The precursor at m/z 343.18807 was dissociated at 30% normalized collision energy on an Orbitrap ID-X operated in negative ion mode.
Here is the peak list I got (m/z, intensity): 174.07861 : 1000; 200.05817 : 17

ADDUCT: [M-H]-
CANDIDATE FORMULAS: C17H24N6O2 (-2.1 ppm), C25H25F (+3.8 ppm), C12H27F3N6S (-4.8 ppm); 21 CHNOPSFCl formulas within 5 ppm
FORMULA: C17H24N6O2
PRECURSOR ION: C17H23N6O2-
FRAGMENTS: 174.07861 C8H8N5-
SMILES: COCCC1(NC(=O)NCc2nc(-c3ccccn3)n[nH]2)CCCC1
